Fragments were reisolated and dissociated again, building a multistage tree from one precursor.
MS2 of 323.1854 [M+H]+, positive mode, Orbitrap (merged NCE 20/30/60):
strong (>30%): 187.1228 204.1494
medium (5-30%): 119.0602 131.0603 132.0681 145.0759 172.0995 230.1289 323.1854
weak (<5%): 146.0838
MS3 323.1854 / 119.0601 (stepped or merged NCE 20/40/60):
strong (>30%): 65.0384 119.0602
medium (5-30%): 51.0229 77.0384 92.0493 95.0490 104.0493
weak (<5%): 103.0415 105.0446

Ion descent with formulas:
C19H23N4O+, minus C12H16N2O gives C7H7N2+
From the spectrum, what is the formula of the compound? C19H22N4O. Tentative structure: CCC(C)C(NC(=O)Nc1ccccc1)c1nc2ccccc2[nH]1.
